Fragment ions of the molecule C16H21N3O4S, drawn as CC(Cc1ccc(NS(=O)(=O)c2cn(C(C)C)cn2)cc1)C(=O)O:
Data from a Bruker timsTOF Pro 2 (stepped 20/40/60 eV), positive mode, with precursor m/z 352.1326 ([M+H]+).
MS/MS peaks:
large (>30%)	106.066,278.097,352.134
medium (5-30%)	179.095,334.123
small (<5%)	111.093,130.992,172.088,173.039,191.049,236.050,306.129
CCS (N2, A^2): 177.7
